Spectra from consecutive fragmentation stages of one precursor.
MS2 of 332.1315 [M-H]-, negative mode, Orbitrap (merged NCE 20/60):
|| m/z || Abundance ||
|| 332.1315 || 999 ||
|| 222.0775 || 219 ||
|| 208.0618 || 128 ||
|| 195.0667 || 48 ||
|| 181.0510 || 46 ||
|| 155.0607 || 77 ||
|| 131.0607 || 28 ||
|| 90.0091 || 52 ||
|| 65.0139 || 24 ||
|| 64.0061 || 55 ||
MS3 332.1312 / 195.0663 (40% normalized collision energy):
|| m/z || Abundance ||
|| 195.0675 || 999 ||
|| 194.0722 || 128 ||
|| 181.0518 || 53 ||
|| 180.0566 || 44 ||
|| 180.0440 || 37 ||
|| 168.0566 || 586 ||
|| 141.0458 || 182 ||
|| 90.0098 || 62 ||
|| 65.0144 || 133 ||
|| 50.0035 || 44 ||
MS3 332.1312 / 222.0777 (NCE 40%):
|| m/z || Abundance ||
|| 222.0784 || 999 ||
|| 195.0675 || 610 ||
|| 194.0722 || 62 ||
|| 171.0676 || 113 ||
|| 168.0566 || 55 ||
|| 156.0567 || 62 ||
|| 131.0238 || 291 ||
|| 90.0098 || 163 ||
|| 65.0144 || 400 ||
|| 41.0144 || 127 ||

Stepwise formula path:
C19H15FN5-, minus C8H8FN gives C11H7N4-
C19H15FN5-, minus C7H7F gives C12H8N5-
{"formula": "C19H16FN5", "smiles": "Cc1ccccc1-n1ncc2c(NCc3ccc(F)cc3)ncnc21"}
